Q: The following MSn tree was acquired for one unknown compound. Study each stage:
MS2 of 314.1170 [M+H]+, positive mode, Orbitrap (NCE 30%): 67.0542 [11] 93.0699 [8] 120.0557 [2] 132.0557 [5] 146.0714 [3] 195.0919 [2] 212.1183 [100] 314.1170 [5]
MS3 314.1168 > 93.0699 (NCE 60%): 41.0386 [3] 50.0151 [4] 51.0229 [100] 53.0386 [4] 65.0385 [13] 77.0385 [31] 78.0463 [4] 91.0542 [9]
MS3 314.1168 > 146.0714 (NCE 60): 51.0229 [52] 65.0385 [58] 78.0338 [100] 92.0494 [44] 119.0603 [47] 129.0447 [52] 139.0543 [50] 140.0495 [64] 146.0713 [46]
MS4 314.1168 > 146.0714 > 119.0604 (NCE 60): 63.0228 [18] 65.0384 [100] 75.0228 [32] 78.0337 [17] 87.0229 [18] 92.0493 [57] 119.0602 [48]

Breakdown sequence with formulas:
C16H17ClN5+ -(C9H8ClN5)-> C7H9+
C16H17ClN5+ -(C8H9ClN2)-> C8H8N3+ -(CHN)-> C7H7N2+
Question: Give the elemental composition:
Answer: C16H16ClN5
Question: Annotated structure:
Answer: N#Cc1ncccc1N1C2CCC1CC(n1cc(Cl)cn1)C2
